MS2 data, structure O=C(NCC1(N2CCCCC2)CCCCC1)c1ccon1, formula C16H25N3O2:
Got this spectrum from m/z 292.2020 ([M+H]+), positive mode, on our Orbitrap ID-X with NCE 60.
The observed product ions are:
BEGIN PEAKS
54.0336 43
67.0539 208
69.0695 47
86.0960 999
95.0851 540
96.0076 279
113.0341 88
END PEAKS
